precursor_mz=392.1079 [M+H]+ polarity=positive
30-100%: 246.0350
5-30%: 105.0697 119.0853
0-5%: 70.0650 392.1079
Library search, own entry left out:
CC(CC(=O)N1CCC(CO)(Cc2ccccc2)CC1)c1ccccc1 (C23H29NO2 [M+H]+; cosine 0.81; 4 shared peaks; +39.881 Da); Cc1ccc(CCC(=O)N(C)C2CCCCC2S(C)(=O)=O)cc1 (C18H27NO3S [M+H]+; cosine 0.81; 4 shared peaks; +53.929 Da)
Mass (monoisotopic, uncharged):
391.1009
MolecularFormula:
C20H22ClNO3S
Diagnostic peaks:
70.0650 = pyrrolinium (proline/pyrrolidine immonium)
Structure, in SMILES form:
Cc1ccccc1CCC(=O)N1CCC(S(=O)(=O)c2ccc(Cl)cc2)C1
Instrument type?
Orbitrap ID-X
Energy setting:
NCE 30
